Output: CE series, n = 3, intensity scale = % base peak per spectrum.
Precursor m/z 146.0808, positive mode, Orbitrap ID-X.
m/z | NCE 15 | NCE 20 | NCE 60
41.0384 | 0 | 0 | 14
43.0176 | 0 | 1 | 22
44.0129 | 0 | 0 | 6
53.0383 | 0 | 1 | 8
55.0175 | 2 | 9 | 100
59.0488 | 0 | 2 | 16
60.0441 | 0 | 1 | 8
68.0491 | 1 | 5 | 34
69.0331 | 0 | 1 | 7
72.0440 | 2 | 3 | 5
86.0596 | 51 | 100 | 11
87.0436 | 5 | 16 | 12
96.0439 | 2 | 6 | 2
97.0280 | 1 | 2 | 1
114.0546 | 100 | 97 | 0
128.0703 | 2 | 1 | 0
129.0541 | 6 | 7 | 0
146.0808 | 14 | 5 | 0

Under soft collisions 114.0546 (C5H8NO2+) leads; under hard collisions 55.0175 (C3H3O+) leads.
Fragmented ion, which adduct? [M+H]+. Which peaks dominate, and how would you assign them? 114.0546 C5H8NO2+; 87.0436 C4H7O2+; 86.0596 C4H8NO+; 68.0491 C4H6N+; 59.0488 C3H7O+; 55.0175 C3H3O+; 43.0176 C2H3O+; 41.0384 C3H5+. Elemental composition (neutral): C6H11NO3. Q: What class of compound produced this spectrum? Amino acids, peptides, and analogues. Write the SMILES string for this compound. COC(=O)CCC(=O)CN. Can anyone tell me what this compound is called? Methyl aminolevulinate.
